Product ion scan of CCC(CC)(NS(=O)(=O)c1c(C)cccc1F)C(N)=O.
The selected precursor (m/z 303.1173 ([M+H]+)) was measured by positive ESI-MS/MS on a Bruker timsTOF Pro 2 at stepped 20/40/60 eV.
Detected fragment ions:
<258.0964, 100>,
<173.0072, 31>,
<137.0517, 11>,
<125.0400, 3>,
<114.0923, 10>,
<109.0455, 74>,
<89.0394, 3>,
<83.0302, 19>
CCS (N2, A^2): 165.1
